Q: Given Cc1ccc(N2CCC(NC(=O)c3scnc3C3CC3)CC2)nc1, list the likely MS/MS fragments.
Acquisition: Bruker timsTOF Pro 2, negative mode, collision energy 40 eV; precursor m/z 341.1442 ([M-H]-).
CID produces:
LARGE [> 30 %]: [97.0125,124.0220 [C6H6NS-]]
MEDIUM [5–30 %]: [96.0047 [C5H4S-]]
SMALL [≤ 5 %]: [214.0226]
CCS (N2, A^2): 192.6
